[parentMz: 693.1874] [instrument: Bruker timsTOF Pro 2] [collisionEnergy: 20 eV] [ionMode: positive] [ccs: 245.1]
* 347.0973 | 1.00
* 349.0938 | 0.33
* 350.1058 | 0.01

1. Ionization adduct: [2M+H]+
2. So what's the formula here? C15H17ClF2N2O3
3. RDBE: 7
